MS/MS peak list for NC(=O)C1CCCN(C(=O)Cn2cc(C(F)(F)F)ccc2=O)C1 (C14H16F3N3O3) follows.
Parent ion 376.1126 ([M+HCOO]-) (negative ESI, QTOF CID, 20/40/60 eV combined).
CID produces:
110.0421 = 5; 129.0149 = 3; 136.0201 = 4 <C7H3FNO->; 156.0263 = 5 <C7H4F2NO->; 162.0169 = 26 <C6H3F3NO->; 176.0327 = 5 <C7H5F3NO->; 270.0881 = 5 <C14H12N3O3->; 290.0946 = 12 <C14H13FN3O3->; 310.1014 = 21 <C14H14F2N3O3->; 330.1075 = 100 <C14H15F3N3O3->
